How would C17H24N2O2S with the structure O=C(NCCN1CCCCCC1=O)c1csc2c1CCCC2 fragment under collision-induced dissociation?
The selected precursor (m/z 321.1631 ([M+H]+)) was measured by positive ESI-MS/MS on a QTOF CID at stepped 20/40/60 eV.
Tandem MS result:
mz[77.039] = 3 / mz[91.055] = 3 / mz[97.011] = 9 / mz[103.055] = 8 / mz[135.027] = 4
mz[137.042] = 17 / mz[139.124] = 47 / mz[140.108] = 29 / mz[165.037] = 100 / mz[167.034] = 5
mz[208.080] = 4 / mz[321.164] = 19
